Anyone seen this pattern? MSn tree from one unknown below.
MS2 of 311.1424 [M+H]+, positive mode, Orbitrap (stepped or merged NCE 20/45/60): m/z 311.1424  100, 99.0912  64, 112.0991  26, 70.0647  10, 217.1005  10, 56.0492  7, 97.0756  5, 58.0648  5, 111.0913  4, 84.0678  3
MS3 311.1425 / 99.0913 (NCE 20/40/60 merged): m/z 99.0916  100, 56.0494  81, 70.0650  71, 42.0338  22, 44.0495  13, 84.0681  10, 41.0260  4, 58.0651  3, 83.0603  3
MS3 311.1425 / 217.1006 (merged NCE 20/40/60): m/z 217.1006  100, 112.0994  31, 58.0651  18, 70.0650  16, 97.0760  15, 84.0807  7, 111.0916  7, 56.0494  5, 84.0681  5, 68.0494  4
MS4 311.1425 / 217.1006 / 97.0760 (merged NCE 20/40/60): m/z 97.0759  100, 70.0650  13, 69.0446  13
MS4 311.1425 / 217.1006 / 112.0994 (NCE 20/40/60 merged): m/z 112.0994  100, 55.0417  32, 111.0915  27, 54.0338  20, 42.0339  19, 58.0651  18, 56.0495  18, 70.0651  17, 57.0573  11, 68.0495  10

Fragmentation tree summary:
C15H23N2O3S+, minus C10H12O3S gives C5H11N2+
C15H23N2O3S+, minus C6H6O gives C9H17N2O2S+, minus C4H8O2S gives C5H9N2+
C15H23N2O3S+, minus C6H6O gives C9H17N2O2S+, minus C3H5O2S gives C6H12N2+
formula: C15H22N2O3S
smiles: O=S(=O)(C1CC1)N1CCN(CCOc2ccccc2)CC1
